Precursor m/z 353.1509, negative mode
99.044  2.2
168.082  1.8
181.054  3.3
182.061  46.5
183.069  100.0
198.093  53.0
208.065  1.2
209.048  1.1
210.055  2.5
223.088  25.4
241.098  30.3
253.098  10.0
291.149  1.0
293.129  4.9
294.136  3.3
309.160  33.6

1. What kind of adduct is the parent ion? [M-H]-
2. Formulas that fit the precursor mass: C20H22N2O4 (+0.6 ppm), C12H23F5N2O4 (+1.1 ppm), C21H23FN2S (+4.5 ppm), C12H23FN4O7 (+8.8 ppm); 66 CHNOPSFCl formulas within 10 ppm
3. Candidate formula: C20H22N2O4
4. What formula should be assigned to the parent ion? C20H21N2O4-
5. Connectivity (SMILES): C(=O)(c1ccccc1Nc1cccc(OC)c1)N1CCCC(C(=O)O)C1
6. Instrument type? Bruker timsTOF Pro 2
7. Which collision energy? 40 eV
8. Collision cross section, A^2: 184.6
